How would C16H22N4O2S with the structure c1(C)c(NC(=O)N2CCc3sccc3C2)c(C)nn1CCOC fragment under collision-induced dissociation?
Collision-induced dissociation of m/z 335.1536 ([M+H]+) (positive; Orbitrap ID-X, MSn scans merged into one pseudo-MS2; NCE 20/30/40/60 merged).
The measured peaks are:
42.034:166[C2H4N+] 59.049:223[C3H7O+] 68.049:224[C4H6N+] 95.060:111[C5H7N2+] 111.026:232[C6H7S+] 140.053:189[C7H10NS+] 164.082:733[C8H10N3O+] 196.108:999[C9H14N3O2+]
